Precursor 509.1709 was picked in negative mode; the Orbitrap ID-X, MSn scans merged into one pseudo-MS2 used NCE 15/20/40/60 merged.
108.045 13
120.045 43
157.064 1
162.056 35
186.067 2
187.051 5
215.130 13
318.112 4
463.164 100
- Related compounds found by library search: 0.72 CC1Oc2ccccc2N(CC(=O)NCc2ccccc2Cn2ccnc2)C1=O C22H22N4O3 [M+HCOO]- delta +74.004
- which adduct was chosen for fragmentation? [M+HCOO]-
- Give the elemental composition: C24H25ClN6O2
- Proposed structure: C=CC(=O)Nc1cccc(Oc2nc(Nc3ccc(N4CCN(C)CC4)cc3)ncc2Cl)c1
